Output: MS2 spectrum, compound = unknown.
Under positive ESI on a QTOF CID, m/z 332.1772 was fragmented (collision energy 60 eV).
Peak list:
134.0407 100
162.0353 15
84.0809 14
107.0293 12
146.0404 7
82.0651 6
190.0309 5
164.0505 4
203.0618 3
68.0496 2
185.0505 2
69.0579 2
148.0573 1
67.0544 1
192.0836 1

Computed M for [M+H]+: 332.1772 - 1.0073 = 331.1699
Mass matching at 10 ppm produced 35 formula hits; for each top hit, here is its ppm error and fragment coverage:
C18H22FN3O2 +1.0 ppm, 98%
C11H22FN9S -1.1 ppm, 85%
C11H19F2N9O +5.6 ppm, 85%
C13H25N5O3S +6.4 ppm, 86%
C14H18FN9 +9.1 ppm, 87%
Fragment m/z 190.0309 (C10H5FNO2+) is derivable from C18H22FN3O2 only; C14H18FN9 lacks the atoms for it.
With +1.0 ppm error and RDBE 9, C18H22FN3O2 fits the fragments better than the alternatives.
Interpreting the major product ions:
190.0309 C10H5FNO2+, loss of C8H18N2
164.0505 C9H7FNO+, loss of C9H16N2O
162.0353 C9H5FNO+, loss of C9H18N2O
146.0404 C9H5FN+, loss of C9H18N2O2
134.0407 C8H5FN+, loss of C10H18N2O2
84.0809 C5H10N+, loss of C13H13FN2O2
82.0651 C5H8N+, loss of C13H15FN2O2
The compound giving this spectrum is 7-fluoro-N-[4-methyl-1-(propan-2-yl)pyrrolidin-3-yl]-2-oxo-1,2-dihydroquinoline-4-carboxamide, C18H22FN3O2, SMILES CC1CN(C(C)C)CC1NC(=O)c1cc(=O)[nH]c2cc(F)ccc12.
